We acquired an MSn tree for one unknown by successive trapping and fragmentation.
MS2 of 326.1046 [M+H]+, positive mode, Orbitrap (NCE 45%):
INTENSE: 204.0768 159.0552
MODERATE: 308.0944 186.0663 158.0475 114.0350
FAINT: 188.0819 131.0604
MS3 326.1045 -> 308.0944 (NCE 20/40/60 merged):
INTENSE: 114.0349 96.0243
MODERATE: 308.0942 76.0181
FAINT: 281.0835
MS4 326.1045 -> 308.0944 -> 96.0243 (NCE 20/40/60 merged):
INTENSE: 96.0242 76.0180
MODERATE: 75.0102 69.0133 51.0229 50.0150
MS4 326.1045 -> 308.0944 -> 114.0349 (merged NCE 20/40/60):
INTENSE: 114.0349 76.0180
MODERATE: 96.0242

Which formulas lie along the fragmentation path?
C16H13FN5O2+ -(H2O)-> C16H11FN5O+ -(C11H8N4O)-> C5H3FN+
What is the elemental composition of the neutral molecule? C16H12FN5O2
Library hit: Auglurant
Identify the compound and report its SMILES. Cc1cc(Oc2cncnc2)cc(C(=O)Nc2ccc(F)cn2)n1
